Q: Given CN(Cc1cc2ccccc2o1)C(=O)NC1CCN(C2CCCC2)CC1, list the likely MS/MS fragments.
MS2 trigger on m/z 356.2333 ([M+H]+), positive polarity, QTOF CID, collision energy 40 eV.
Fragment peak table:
84.0821 23
127.0875 31
131.0500 77
150.1289 3
152.1443 48
195.1498 100
271.1451 3
356.2340 4
